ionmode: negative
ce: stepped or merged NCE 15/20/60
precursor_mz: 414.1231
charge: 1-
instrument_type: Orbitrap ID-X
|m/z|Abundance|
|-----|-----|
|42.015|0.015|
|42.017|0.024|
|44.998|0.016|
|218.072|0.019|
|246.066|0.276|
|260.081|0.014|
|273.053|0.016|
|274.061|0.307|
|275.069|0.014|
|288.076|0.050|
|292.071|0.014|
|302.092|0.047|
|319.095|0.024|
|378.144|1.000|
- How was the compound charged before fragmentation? [M+Cl]-
- Chemical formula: C21H21N3O4
- Best-matching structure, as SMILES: C#Cc1cccc(Nc2ncnc3cc(OCCOC)c(OCCO)cc23)c1
